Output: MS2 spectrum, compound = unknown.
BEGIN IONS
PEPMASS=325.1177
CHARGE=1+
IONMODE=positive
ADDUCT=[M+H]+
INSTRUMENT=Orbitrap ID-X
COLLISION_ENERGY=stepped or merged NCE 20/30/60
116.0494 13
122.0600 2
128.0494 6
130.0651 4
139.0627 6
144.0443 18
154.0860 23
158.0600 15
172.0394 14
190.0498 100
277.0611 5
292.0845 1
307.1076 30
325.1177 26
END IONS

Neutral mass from [M+H]+: 325.1177 - 1.0073 = 324.1104 Da.
The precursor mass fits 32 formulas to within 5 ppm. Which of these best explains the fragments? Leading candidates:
C12H17N6O3P +1.4 ppm, 87%
C18H16N2O4 -1.8 ppm, 98%
C11H13FN8O3 +3.0 ppm, 85%
Result: C18H16N2O4 explains the most MS/MS signal at -1.8 ppm, RDBE 12.
Given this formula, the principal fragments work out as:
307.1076 C18H15N2O3+, loss of water (H2O)
277.0611 C16H9N2O3+, loss of C2H8O
172.0394 C10H6NO2+, loss of C8H11NO2
154.0860 C8H12NO2+, loss of C10H5NO2
144.0443 C9H6NO+, loss of C9H11NO3
139.0627 C7H9NO2+, loss of C11H8NO2
130.0651 C9H8N+, loss of C9H9NO4
128.0494 C9H6N+, loss of C9H11NO4
116.0494 C8H6N+, loss of C10H11NO4
Cleaved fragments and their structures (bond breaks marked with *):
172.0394 *C(=O)c1c[nH]c2ccccc2c1=O
154.0860 *Nc1ccc(OC)cc1OC
144.0443 *c1c[nH]c2ccccc2c1=O
On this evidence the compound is N-(2,4-dimethoxyphenyl)-4-hydroxyquinoline-3-carboxamide (C18H16N2O4), SMILES COc1ccc(NC(=O)c2c[nH]c3ccccc3c2=O)c(OC)c1.
